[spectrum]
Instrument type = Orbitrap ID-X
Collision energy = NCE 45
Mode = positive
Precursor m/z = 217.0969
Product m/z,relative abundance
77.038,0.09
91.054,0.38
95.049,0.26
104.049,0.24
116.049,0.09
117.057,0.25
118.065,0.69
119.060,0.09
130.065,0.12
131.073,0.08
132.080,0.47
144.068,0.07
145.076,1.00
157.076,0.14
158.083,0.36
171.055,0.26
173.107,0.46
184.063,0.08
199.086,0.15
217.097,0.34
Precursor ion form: [M+H]+
Formulas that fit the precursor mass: C12H12N2O2 (-1.2 ppm), C9H16ClF3 (+1.7 ppm), C7H13ClN6 (+2.8 ppm); 4 CHNOPSFCl formulas within 5 ppm
Neutral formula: C12H12N2O2
Connectivity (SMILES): CCc1c(C(=O)O)cnn1-c1ccccc1
